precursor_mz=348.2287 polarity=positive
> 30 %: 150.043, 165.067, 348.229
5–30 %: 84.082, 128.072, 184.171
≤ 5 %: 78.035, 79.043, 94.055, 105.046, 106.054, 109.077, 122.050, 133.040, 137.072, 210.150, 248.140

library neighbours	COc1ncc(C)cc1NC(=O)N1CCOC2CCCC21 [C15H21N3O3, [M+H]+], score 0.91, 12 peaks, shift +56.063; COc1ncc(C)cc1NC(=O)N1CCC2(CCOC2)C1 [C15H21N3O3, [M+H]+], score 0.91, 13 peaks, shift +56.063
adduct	[M+H]+
neutral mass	347.2209
candidate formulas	C19H29N3O3 (+1.5 ppm), C16H30FN3O4 (-1.8 ppm), C16H30F5NO (-9.6 ppm); 19 CHNOPSFCl formulas within 10 ppm
formula	C19H29N3O3
smiles	COc1ncc(C)cc1NC(=O)N1CCC(OCC2CCCC2)CC1
instrument	Bruker timsTOF Pro 2
collision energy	stepped 20/40/60 eV
ccs	199.5
